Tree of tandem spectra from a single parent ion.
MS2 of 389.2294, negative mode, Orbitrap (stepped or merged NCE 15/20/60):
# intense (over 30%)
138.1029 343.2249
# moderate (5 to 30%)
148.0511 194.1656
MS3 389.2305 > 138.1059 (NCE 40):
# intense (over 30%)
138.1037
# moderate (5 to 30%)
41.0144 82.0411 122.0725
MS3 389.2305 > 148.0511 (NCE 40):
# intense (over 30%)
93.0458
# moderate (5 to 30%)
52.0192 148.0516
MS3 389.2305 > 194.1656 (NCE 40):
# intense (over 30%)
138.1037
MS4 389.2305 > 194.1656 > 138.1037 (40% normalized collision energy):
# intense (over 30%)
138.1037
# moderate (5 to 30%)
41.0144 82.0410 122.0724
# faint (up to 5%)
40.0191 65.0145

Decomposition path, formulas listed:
C19H29N6O3- -(C12H23N3O2)-> C7H6N3O-
C19H29N6O3- -(C8H9N3O3)-> C11H20N3- -(C4H8)-> C7H12N3-
{"adduct": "[M+HCOO]-", "formula": "C18H28N6O", "smiles": "c1c(C(C)(C)C)nn(C(C)(C)C)c1NC(=O)NCc1ccnc(C)n1"}
